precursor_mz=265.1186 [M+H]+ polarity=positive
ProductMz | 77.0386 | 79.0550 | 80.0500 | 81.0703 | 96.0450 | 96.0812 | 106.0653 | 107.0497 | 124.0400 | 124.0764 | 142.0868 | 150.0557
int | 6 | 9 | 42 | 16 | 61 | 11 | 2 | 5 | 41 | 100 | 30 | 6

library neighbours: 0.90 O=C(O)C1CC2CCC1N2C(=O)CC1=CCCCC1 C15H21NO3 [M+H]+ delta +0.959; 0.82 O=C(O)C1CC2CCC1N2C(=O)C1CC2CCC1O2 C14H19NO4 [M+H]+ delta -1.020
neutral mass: 264.1110
candidate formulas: C13H16N2O4 (+1.2 ppm), C16H15F3 (-4.8 ppm), C8H16F4N2O3 (+6.1 ppm); 17 CHNOPSFCl formulas within 10 ppm
formula: C13H16N2O4
rdbe: 7
smiles: c1(C)cc(CC(=O)N2C3CCC2C(C(=O)O)C3)no1
instrument: Bruker timsTOF Pro 2
collision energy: 40 eV
ccs: 155.1
